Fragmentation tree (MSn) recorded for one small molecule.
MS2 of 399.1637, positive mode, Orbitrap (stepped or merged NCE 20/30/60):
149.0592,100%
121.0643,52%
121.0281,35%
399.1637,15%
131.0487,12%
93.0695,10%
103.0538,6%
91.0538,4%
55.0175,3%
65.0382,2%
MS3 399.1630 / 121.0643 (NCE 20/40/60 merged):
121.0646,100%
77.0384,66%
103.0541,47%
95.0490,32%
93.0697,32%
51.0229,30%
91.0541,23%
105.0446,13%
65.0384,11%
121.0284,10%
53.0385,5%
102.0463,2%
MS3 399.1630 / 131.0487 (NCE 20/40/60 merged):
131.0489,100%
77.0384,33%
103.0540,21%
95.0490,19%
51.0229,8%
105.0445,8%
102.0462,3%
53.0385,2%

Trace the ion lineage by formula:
C18H22F3N4O3+, minus C10H13F3N4O2 gives C8H9O+
C18H22F3N4O3+, minus C9H15F3N4O2 gives C9H7O+
ADDUCT	[M+H]+
FORMULA	C18H21F3N4O3
SMILES	CCOc1ccccc1C(=O)N1CCC(n2nc(C(F)(F)F)n(C)c2=O)CC1
